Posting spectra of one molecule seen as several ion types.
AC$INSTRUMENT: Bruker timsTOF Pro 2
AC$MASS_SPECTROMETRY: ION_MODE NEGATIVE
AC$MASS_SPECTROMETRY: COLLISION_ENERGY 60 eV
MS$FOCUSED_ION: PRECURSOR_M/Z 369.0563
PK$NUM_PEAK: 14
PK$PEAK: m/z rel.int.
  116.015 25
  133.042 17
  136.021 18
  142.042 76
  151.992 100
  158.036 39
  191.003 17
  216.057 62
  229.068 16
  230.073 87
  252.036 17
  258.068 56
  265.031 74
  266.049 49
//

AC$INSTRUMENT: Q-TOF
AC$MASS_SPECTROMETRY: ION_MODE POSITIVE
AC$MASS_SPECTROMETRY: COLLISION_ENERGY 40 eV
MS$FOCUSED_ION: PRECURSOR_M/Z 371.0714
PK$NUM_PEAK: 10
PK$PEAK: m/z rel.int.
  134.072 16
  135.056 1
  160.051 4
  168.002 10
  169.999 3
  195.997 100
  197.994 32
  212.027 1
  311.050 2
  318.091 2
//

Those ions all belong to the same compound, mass 370.0636 from 369.0563 as [M-H]-, 370.0641 from 371.0714 as [M+H]+.
1. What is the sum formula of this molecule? C18H12ClFN4O2
2. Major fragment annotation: from the [M+H]+ precursor, 195.997 C9H4ClFNO+; 168.002 C8H4ClFN+; 160.051 C8H6N3O+; 134.072 C7H8N3+
3. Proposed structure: Cc1onc(-c2c(F)cccc2Cl)c1C(=O)Nc1nc2ccccc2[nH]1
